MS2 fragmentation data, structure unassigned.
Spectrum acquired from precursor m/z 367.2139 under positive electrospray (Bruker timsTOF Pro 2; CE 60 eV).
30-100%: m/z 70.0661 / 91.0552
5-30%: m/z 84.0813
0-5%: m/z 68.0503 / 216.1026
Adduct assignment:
[M+H]+
Mass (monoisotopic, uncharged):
366.2056
The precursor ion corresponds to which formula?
C21H27N4O2+
Which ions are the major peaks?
216.1026 C13H14NO2+; 91.0552 C7H7+; 84.0813 C5H10N+; 70.0661 C4H8N+
Ion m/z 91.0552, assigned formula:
C7H7+
Anything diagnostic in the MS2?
91.0552 = benzyl/tropylium; 84.0813 = tetrahydropyridinium (piperidine type); 70.0661 = pyrrolinium (proline/pyrrolidine immonium)
Assigned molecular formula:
C21H26N4O2
Rings/DBs:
11
Groups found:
amide; benzene ring; piperidine; pyrrolidine; pyrazole
So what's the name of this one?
2-phenyl-1-{2-[4-(1H-pyrazol-1-yl)piperidine-1-carbonyl]pyrrolidin-1-yl}ethan-1-one
Best-matching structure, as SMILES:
O=C(C1CCCN1C(=O)Cc1ccccc1)N1CCC(n2cccn2)CC1
